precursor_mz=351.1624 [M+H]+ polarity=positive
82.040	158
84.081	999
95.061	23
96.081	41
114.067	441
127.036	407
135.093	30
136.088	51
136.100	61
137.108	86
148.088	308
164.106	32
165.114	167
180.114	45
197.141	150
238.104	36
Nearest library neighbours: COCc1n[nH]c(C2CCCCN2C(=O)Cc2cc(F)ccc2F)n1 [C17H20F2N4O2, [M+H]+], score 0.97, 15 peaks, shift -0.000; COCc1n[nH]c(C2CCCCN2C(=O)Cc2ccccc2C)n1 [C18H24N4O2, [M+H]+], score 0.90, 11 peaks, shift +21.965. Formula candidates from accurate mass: C17H20F2N4O2 (-0.9 ppm), C8H22F3N8O2P (-1.2 ppm), C14H26F4O3S (+3.6 ppm), C10H23ClN10S (+10.0 ppm); 63 CHNOPSFCl formulas within 10 ppm. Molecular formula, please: C17H20F2N4O2. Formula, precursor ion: C17H21F2N4O2+. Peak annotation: 238.104 C13H14F2NO+, 127.036 C7H5F2+, 114.067 C4H8N3O+, 96.081 C6H10N+, 84.081 C5H10N+, 82.040 C3H4N3+. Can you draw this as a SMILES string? COCc1n[nH]c(C2CCCCN2C(=O)Cc2c(F)cccc2F)n1. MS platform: Bruker timsTOF Pro 2. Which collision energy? 40 eV. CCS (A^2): 178.3.
